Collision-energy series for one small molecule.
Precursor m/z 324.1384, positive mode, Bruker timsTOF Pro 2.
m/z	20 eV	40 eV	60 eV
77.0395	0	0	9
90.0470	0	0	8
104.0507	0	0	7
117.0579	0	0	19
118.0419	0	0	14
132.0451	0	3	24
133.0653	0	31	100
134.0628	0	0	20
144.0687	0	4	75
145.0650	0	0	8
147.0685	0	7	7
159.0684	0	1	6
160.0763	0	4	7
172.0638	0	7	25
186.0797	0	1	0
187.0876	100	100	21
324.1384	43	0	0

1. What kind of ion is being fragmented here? [M+H]+
2. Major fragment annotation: 187.0876 C11H11N2O+, 172.0638 C10H8N2O+, 144.0687 C9H8N2+, 134.0628 C5H12NOS+, 118.0419 C3H8N3S+
3. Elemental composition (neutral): C15H21N3O3S
4. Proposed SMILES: CCCCS(=O)(=O)NCc1nc(-c2ccc(OC)cc2)c[nH]1
